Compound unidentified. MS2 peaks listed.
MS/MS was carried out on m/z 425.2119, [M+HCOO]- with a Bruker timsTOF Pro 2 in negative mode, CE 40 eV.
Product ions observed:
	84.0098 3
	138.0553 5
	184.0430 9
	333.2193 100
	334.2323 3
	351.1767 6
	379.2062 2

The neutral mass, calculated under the [M+HCOO]- assumption, is 425.2119 - 44.9982 = 380.2137 Da.
51 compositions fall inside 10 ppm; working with C20H32N2O3S (+0.9 ppm; RDBE 6).
Fragment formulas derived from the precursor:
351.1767 C18H27N2O3S-, loss of C3H6O2 (methyl acetate or propionic acid)
333.2193 C19H29N2O3-, loss of C2H4O2S
184.0430 C8H10NO2S-, loss of C13H23NO3
138.0553 C7H8NO2-, loss of C14H25NO3S
These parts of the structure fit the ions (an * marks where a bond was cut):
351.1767 *C(C)(C)C1CCC(NC(=O)CN2C(=O)CC3(CCSC3)C2=O)CC1
184.0430 *CN1C(=O)CC2(CCSC2)C1=O
Identified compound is 2-{6,8-dioxo-2-thia-7-azaspiro[4.4]nonan-7-yl}-N-[4-(2-methylbutan-2-yl)cyclohexyl]acetamide; C20H32N2O3S; CCC(C)(C)C1CCC(NC(=O)CN2C(=O)CC3(CCSC3)C2=O)CC1
